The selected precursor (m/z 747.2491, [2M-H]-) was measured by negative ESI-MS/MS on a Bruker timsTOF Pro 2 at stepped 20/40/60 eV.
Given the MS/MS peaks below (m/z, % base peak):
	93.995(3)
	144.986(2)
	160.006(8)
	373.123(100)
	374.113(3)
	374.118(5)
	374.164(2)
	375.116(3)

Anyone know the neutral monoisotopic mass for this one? 374.1300. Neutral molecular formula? C19H22N2O4S. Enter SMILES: CNS(=O)(=O)c1ccc(C(=O)N2CC3CCCCC32c2ccccc2)o1.
